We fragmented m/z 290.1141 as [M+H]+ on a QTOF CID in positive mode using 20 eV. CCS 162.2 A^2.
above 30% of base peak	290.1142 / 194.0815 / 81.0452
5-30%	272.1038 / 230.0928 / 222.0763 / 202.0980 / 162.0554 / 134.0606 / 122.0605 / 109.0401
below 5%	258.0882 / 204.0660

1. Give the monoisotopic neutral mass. 289.1063
2. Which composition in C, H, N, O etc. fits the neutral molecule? C14H15N3O4
3. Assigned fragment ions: 272.1038 C14H14N3O3+, 230.0928 C12H12N3O2+, 194.0815 C10H12NO3+, 162.0554 C9H8NO2+, 134.0606 C8H8NO+, 122.0605 C7H8NO+, 109.0401 C5H5N2O+, 81.0452 C4H5N2+
4. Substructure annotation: ester; amide; methoxy; benzene ring; pyrazole
5. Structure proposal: COC(=O)COc1cccc(NC(=O)Cn2cccn2)c1
6. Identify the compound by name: methyl 2-{3-[2-(1H-pyrazol-1-yl)acetamido]phenoxy}acetate
